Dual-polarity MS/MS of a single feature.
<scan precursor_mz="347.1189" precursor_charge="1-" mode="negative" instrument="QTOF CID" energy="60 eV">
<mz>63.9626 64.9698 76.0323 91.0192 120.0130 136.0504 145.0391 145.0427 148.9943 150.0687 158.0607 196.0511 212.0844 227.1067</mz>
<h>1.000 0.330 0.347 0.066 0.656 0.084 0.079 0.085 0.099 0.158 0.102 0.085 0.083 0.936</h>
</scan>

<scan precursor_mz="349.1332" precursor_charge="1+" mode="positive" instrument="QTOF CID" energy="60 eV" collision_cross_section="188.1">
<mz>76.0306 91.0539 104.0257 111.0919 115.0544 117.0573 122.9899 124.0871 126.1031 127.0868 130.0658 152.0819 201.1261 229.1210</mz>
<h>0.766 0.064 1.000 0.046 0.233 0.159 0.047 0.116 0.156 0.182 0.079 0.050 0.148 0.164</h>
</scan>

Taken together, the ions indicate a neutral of 348.1262 from 347.1189 as [M-H]-; 348.1259 from 349.1332 as [M+H]+.
FORMULA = C16H20N4O3S
FRAGMENTS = from the [M+H]+ precursor, 152.0819 C7H10N3O+; 126.1031 C6H12N3+; 124.0871 C6H10N3+; 122.9899 C6H3OS+; 76.0306 C6H4+
SMILES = Cc1nn(C)c(NC(=O)c2cccc(S(=O)(=O)NC3CC3)c2)c1C
